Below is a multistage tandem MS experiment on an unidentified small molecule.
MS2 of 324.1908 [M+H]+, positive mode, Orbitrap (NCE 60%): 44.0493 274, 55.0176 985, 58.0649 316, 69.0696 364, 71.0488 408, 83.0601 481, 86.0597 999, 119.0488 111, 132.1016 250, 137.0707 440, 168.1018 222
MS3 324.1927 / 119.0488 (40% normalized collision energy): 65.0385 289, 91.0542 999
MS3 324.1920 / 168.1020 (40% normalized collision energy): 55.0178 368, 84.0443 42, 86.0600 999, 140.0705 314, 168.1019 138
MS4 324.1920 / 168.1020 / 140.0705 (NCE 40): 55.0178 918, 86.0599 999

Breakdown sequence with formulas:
C16H26N3O4+, minus C7H12N2O2 gives C9H14NO2+, minus C2H4 gives C7H10NO2+
Elemental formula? C16H25N3O4
Candidate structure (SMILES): O1CCN(C(=O)CCc2nc(C3CCCC3)no2)C(CCO)C1
